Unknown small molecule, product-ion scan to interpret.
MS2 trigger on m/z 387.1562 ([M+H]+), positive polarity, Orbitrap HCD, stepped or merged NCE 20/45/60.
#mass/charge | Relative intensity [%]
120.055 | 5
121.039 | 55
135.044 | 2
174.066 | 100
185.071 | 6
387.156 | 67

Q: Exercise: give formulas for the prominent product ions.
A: 185.071 C11H9N2O+; 174.066 C9H8N3O+; 121.039 C6H5N2O+; 120.055 C6H6N3+
Q: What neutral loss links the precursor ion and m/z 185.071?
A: C10H10N4O
Q: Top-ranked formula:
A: C21H18N6O2
Q: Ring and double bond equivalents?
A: 16
Q: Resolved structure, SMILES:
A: Cc1c(C(=O)N2CC(c3nc(-c4ccncc4)no3)C2)cnn1-c1ccccc1
